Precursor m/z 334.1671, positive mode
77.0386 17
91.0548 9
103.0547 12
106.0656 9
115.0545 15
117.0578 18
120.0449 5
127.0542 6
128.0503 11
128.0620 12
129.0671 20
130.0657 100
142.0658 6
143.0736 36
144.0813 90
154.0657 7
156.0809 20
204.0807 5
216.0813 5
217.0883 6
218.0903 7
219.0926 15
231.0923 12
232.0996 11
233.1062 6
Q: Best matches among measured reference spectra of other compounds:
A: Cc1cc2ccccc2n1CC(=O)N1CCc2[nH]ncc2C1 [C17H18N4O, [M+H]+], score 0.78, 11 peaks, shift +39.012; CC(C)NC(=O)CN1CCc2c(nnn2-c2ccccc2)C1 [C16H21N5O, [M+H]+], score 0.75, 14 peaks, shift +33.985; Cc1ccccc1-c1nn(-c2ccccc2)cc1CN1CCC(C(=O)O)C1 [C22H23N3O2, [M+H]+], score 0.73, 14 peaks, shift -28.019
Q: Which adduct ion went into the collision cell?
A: [M+H]+
Q: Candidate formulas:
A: C19H19N5O (+2.6 ppm), C15H27NO5S (-3.5 ppm), C11H26ClF2N5S (+9.8 ppm); 36 CHNOPSFCl formulas within 10 ppm
Q: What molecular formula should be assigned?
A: C19H19N5O
Q: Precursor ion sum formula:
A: C19H20N5O+
Q: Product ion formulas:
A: 144.0813 C10H10N+; 143.0736 C10H9N+; 130.0657 C9H8N+
Q: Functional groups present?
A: amide; benzene ring; indole
Q: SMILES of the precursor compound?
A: c1[nH]c2ccccc2c1CCCNC(=O)Cn1nnc2ccccc21
Q: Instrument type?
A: Bruker timsTOF Pro 2
Q: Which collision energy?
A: 60 eV
Q: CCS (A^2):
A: 173.1
